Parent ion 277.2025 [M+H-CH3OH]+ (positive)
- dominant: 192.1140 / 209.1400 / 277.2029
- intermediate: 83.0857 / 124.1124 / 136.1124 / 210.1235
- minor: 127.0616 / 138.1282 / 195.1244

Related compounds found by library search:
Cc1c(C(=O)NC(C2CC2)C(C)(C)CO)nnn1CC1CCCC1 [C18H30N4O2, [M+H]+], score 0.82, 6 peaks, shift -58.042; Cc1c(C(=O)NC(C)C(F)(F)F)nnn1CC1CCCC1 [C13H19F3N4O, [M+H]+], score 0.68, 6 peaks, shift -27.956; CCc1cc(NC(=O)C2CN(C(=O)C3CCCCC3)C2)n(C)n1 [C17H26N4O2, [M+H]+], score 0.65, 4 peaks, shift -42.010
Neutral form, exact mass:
308.2212
Give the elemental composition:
C16H28N4O2
Annotated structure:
C(C)(CC)(CNC(=O)c1nnn(CC2CCCC2)c1C)OC
Instrument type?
Bruker timsTOF Pro 2
Energy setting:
20 eV
CCS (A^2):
182.0
